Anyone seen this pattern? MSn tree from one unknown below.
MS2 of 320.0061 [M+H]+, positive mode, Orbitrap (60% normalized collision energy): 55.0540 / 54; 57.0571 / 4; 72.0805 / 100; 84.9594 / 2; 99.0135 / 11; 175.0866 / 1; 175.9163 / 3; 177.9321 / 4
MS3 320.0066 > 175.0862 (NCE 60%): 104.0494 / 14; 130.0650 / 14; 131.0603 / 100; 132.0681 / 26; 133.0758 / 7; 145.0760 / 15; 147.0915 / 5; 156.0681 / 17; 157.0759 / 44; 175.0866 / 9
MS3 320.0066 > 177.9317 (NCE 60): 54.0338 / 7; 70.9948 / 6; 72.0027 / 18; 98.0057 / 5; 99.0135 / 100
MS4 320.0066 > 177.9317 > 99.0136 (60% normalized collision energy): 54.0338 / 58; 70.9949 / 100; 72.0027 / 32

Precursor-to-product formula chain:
C10H15BrN3O2S+ -(C6H10N2O2)-> C4H5BrNS+ -(Br)-> C4H5NS+
- Which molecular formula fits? C10H14BrN3O2S
- Annotation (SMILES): CC(C)C(NC(=O)Nc1cscc1Br)C(N)=O
